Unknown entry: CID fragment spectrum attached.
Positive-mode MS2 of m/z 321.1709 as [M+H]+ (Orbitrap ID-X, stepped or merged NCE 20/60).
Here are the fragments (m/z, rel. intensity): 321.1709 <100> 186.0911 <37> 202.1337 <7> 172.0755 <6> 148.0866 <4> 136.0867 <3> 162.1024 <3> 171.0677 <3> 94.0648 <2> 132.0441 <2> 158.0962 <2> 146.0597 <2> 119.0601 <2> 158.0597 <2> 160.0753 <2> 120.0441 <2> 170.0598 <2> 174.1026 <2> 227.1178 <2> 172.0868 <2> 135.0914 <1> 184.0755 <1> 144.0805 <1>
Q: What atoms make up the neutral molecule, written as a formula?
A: C19H20N4O
Q: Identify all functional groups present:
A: aniline nitrogen; benzene ring; piperidine; pyrimidine
Q: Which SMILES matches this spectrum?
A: C1CC1c1nccc(N2CCCC(c3nc4ccccc4o3)C2)n1
Q: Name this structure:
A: 2-[1-(2-Cyclopropylpyrimidin-4-yl)piperidin-3-yl]-1,3-benzoxazole
